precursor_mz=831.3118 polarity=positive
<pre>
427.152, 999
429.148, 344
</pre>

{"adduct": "[2M+Na]+", "formula": "C20H25ClN4O3", "rdbe": "10", "instrument": "Bruker timsTOF Pro 2", "collision_energy": "20/40/60 eV combined", "ccs": "278.9"}
